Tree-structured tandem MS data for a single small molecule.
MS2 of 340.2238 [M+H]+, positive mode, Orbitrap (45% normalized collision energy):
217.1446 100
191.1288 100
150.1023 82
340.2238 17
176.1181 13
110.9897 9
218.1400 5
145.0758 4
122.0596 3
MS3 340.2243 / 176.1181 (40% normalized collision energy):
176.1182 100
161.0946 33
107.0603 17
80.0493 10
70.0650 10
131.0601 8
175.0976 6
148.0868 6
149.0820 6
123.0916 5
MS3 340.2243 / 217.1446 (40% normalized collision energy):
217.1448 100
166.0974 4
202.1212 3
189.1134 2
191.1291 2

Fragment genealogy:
C18H26N7+, minus C8H12N4 gives C10H14N3+
C18H26N7+, minus C6H9N3 gives C12H17N4+
formula	C18H25N7
smiles	CCc1cc(N2CCN(c3nccc(N4CCCC4)n3)CC2)ncn1
